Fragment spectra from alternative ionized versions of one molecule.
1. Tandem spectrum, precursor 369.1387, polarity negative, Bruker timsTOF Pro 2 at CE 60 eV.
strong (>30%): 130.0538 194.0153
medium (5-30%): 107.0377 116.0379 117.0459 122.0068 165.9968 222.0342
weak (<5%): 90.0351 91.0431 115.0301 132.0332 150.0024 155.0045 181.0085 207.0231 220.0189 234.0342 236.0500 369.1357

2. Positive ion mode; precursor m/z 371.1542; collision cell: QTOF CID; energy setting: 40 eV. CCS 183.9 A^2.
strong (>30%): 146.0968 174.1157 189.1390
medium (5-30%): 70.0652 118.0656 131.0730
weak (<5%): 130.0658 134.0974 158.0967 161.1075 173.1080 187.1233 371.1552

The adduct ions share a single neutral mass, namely 370.1460 from 369.1387 as [M-H]-; 370.1469 from 371.1542 as [M+H]+.
{"formula": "C19H22N4O2S", "fragments": "from the [M+H]+ precursor, 189.1390 C12H17N2+, 174.1157 C11H14N2+, 146.0968 C10H12N+, 118.0656 C8H8N+, 70.0652 C4H8N+", "smiles": "Cc1ccccc1N1CCN(CC2=NS(=O)(=O)c3ccccc3N2)CC1"}
